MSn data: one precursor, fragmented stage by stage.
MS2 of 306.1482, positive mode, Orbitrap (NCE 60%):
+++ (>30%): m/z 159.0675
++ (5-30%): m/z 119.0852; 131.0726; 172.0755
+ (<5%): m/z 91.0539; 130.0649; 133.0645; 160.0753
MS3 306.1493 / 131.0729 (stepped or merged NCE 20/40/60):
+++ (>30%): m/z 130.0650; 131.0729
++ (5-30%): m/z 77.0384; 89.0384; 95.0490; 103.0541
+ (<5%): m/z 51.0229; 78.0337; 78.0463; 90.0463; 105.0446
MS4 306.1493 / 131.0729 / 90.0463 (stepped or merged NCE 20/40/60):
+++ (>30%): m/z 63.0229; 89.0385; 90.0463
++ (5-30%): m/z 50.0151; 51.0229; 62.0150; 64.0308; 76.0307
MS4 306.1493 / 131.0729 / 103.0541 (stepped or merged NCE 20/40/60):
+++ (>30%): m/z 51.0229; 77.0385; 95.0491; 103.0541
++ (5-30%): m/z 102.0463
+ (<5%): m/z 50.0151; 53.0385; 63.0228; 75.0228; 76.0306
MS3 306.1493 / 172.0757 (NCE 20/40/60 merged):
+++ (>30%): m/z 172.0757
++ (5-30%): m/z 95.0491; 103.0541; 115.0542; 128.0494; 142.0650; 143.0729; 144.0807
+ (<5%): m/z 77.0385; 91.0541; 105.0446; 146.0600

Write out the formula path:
C20H20NO2+, minus C11H11O2 gives C9H9N+, minus C2H3N gives C7H6+
C20H20NO2+, minus C11H11O2 gives C9H9N+, minus CH2N gives C8H7+
C20H20NO2+, minus C9H10O gives C11H10NO+
1. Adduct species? [M+H]+
2. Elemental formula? C20H19NO2
3. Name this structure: 1-(3,4-dimethylphenyl)-2-[(2-methyl-8-quinolinyl)oxy]ethanone
4. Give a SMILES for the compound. c1cc(C)c(C)cc1C(=O)COc1cccc2ccc(C)nc12
